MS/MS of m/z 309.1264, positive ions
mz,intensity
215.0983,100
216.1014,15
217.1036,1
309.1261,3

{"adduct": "[M+H]+", "candidate_formulas": "C18H16F4 (+1.0 ppm), C16H13FN6 (+1.8 ppm), C10H20F4N2O2S (+3.1 ppm), C20H17FO2 (-6.9 ppm), C11H21F4O3P (+8.7 ppm); 43 CHNOPSFCl formulas within 10 ppm", "formula": "C16H13FN6", "fragments": "215.0983 C13H12FN2+", "smiles": "N#Cc1ncn(Cc2nn(-c3ccc(F)cc3)c3c2CCC3)n1", "name": "1-{[1-(4-fluorophenyl)-1H,4H,5H,6H-cyclopenta[c]pyrazol-3-yl]methyl}-1H-1,2,4-triazole-3-carbonitrile", "instrument": "Bruker timsTOF Pro 2", "collision_energy": "20 eV", "ccs": "175.7"}
